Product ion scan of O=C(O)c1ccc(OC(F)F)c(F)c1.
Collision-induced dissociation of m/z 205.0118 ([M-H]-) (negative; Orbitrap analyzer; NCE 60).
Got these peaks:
mz = { 93.0140,73.0078,91.0184,121.0090,41.0029,141.0152,111.0247,49.0079 };
intensity = { 100,65,56,6,6,4,3,2 };
